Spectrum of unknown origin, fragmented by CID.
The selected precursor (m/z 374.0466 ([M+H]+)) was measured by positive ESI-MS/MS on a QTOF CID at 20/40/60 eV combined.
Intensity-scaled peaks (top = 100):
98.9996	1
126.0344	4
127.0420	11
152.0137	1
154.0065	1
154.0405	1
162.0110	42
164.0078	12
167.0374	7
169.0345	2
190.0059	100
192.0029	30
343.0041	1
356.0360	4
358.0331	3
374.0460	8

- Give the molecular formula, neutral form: C18H13Cl2N3O2
- Putative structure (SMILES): CNC(=O)c1cc(NC(=O)c2cc(Cl)cc3cccnc23)ccc1Cl
